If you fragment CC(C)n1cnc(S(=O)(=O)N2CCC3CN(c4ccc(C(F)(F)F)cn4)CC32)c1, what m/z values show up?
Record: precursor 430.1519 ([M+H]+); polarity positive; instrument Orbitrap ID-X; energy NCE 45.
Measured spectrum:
m_z <- c(82.0649, 94.0649, 95.0727, 191.0482, 256.1057, 368.0978, 410.1447, 430.1508)
abundance <- c(100, 48, 97, 49, 71, 57, 51, 44)
